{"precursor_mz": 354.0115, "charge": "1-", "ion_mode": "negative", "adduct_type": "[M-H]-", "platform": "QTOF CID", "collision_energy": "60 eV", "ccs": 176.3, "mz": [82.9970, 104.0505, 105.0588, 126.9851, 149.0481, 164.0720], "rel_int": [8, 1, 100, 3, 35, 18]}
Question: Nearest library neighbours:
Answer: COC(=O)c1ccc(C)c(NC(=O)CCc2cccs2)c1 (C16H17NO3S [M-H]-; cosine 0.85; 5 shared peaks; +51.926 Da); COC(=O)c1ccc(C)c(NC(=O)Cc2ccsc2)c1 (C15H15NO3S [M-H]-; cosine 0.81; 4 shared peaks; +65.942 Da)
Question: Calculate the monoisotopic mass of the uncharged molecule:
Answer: 355.0184
Question: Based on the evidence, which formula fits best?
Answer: C14H13NO6S2
Question: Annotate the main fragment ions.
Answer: 164.0720 C9H10NO2-, 149.0481 C8H7NO2-, 105.0588 C7H7N-, 82.9970 C4H3S-
Question: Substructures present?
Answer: carboxylic acid, ester, methoxy, aniline nitrogen, sulfonamide, benzene ring, thiophene
Question: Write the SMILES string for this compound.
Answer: COC(=O)c1ccc(C)c(NS(=O)(=O)c2cc(C(=O)O)cs2)c1
